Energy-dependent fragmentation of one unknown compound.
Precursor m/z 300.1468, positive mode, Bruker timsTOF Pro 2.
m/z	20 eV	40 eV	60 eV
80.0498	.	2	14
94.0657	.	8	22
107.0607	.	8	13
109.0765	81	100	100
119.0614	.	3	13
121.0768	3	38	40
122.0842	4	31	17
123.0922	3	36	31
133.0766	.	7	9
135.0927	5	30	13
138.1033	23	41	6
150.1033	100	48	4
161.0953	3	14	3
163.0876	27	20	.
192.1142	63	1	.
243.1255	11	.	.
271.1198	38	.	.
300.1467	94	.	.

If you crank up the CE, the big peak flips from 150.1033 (C8H12N3+) to 109.0765 (C6H9N2+).
ADDUCT: [M+H]+
FRAGMENTS: 271.1198 C14H15N4O2+, 243.1255 C13H15N4O+, 163.0876 C9H11N2O+, 150.1033 C8H12N3+, 138.1033 C7H12N3+, 135.0927 C8H11N2+, 123.0922 C7H11N2+, 122.0842 C7H10N2+
FORMULA: C15H17N5O2
SMILES: Cc1c(C2CNCC2c2nc(-c3ccco3)no2)cnn1C
